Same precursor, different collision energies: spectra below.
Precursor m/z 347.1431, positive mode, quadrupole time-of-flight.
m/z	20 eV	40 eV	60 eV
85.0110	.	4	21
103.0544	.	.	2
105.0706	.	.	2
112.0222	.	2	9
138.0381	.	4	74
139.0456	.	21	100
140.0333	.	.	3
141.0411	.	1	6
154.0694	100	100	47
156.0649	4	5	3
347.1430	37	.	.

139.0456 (C7H9NS+) becomes the base peak at high energy, while 154.0694 (C8H12NS+) holds that role at low energy.
{"adduct": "[M+H]+", "fragments": "154.0694 C8H12NS+; 139.0456 C7H9NS+; 138.0381 C7H8NS+", "formula": "C18H22N2O3S", "smiles": "c1cc(C(=O)O)ccc1CCC(=O)NC(C)c1csc(C(C)C)n1"}
